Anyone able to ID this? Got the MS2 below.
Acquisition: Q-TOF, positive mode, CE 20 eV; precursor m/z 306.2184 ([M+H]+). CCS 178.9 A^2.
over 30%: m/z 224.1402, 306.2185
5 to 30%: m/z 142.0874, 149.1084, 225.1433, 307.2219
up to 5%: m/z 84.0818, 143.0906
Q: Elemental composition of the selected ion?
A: C17H28N3O2+
Q: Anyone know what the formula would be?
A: C17H27N3O2
Q: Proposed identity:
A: 2-(cyclohexyloxy)-1-[2-(1-methyl-1H-pyrazol-5-yl)piperidin-1-yl]ethan-1-one
Q: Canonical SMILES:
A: Cn1nccc1C1CCCCN1C(=O)COC1CCCCC1
